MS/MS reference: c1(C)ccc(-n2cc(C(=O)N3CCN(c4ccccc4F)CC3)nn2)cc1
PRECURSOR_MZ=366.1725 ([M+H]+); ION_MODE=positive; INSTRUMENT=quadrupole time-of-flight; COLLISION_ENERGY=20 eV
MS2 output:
132.081 3 C9H10N+
158.061 26
158.097 24
160.076 100
162.075 2
179.098 31 C10H12FN2+
181.114 7 C10H14FN2+
205.078 4 C11H10FN2O+
207.093 8 C11H12FN2O+
227.118 9
231.093 4
310.171 6
338.166 4
366.172 13 C20H21FN5O+
